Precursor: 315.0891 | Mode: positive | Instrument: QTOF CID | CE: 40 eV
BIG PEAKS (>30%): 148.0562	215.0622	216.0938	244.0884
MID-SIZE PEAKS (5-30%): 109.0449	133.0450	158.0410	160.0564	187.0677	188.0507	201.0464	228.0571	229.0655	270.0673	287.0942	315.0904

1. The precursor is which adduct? [M+H]+
2. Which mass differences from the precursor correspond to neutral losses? CO (carbon monoxide) to 287.0942
3. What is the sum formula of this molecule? C15H11FN4O3
4. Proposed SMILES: c1(=O)[nH]c(=O)n(C)c2nc(O)c(C=Cc3ccc(F)cc3)nc12
